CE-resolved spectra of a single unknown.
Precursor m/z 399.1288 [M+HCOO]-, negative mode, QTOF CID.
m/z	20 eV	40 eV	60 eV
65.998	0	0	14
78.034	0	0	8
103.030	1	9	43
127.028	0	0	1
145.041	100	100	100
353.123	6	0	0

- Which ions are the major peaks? 145.041 C8H5N2O-, 103.030 C6H3N2-, 65.998 C3NO-
- Determine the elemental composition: C16H17F3N4O2
- Translate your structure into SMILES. O=C(NC1CCN(CC(F)(F)F)CC1)c1cc(-c2ccncc2)on1
